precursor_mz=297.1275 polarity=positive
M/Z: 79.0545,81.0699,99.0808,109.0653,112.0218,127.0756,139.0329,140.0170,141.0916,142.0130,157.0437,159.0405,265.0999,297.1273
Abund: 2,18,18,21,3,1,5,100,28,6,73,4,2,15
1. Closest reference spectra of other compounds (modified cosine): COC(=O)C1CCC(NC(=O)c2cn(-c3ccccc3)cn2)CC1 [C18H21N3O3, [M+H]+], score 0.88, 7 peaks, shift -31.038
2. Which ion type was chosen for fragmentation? [M+H]+
3. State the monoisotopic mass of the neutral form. 296.1195
4. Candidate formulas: C22H16O (+0.4 ppm), C12H14F2N6O (+1.7 ppm), C14H20N2O3S (+2.6 ppm), C9H21ClN6OS (+5.5 ppm), C11H24N2O3S2 (-8.8 ppm); 32 CHNOPSFCl formulas within 10 ppm
5. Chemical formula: C14H20N2O3S
6. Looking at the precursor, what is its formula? C14H21N2O3S+
7. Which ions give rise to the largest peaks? 157.0437 C6H9N2OS+; 141.0916 C8H13O2+; 140.0170 C6H6NOS+; 139.0329 C6H7N2S+; 109.0653 C7H9O+; 99.0808 C6H11O+; 81.0699 C6H9+
8. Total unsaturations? 6
9. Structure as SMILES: COC(=O)CC(C)(NC(=O)CCc1cscn1)C1CC1
10. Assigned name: methyl 3-cyclopropyl-3-[3-(1,3-thiazol-4-yl)propanamido]butanoate
11. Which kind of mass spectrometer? Bruker timsTOF Pro 2
12. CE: 20 eV
13. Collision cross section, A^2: 169.0
